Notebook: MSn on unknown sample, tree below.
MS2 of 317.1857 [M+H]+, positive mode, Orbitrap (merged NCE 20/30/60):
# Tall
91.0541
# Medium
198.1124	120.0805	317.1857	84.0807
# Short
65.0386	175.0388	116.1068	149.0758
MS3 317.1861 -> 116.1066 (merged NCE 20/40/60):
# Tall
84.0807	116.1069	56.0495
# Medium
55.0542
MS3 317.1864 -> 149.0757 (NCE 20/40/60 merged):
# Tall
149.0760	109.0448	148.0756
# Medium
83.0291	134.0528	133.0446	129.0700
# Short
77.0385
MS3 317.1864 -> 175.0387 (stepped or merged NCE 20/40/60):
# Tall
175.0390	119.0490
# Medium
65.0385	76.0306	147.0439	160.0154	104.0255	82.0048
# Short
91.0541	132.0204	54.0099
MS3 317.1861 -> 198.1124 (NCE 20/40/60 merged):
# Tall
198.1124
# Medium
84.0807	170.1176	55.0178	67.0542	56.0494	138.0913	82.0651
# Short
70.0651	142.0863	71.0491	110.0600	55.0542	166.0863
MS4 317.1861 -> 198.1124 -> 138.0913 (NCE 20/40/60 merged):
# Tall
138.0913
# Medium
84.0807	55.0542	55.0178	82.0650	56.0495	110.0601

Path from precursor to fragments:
C18H25N2O3+ -(C12H11NO2)-> C6H14NO+
C18H25N2O3+ -(C8H9N)-> C10H16NO3+ -(C2H4O2)-> C8H12NO+
Elemental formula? C18H24N2O3. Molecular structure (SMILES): COC1CCCN(C(=O)C2CC(=O)N(Cc3ccccc3)C2)C1.
